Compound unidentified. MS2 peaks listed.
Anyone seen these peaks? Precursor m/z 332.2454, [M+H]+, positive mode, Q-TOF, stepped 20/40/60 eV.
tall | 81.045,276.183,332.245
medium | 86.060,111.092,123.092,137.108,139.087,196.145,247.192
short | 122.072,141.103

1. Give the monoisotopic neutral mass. 331.2372
2. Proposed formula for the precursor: C18H30N5O+
3. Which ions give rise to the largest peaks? 276.183 C14H22N5O+, 111.092 C6H11N2+, 81.045 C4H5N2+
4. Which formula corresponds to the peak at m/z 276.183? C14H22N5O+
5. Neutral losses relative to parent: C4H8 (butene) to 276.183
6. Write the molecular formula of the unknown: C18H29N5O
7. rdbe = 7
8. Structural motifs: secondary amine; pyrazole
9. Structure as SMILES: Cc1nn(C)c(C)c1C1OCCC1NCc1cnn(C(C)(C)C)c1
10. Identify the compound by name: (2R,3S)-N-[(1-tert-butyl-1H-pyrazol-4-yl)methyl]-2-(1,3,5-trimethyl-1H-pyrazol-4-yl)oxolan-3-amine
